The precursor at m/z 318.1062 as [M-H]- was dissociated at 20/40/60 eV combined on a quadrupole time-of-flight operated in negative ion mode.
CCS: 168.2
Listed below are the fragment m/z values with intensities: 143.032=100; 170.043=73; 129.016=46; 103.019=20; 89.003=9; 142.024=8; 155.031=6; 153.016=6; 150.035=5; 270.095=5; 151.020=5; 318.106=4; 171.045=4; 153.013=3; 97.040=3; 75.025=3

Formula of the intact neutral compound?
C16H15F2N3O2
Groups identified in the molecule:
amide; benzene ring; aryl fluoride; alkyne
Resolved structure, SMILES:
C#CCCC1(CCC(=O)NC2COc3cc(F)cc(F)c32)N=N1
